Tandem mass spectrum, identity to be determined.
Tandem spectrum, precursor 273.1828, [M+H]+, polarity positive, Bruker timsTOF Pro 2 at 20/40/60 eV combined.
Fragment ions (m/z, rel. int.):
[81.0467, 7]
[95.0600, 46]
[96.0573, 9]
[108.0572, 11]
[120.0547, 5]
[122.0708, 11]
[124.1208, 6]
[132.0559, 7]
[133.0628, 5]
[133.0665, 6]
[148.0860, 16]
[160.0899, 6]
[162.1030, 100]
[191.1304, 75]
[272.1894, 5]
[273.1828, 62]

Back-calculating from [M+H]+, 273.1828 - 1.0073 yields a neutral mass of 272.1755 Da.
Mass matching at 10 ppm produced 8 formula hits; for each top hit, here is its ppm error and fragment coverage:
C11H21FN6O -2.1 ppm, 54%
C14H20N6 +2.1 ppm, 88%
C13H25ClN4 -4.6 ppm, 22%
C13H24N2O4 +7.0 ppm, 26%
C18H24O2 -7.7 ppm, 44%
Top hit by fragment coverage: C14H20N6 [+2.1 ppm, RDBE 8]
Explaining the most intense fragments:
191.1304 C10H15N4+, loss of C4H6N2
162.1030 C9H12N3+, loss of C5H9N3
148.0860 C8H10N3+, loss of C6H11N3
108.0572 C5H6N3+, loss of C9H15N3
95.0600 C5H7N2+, loss of C9H14N4
Assigned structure Cn1ccnc1CNCC1CCCN1c1cccnn1; molecular formula C14H20N6.
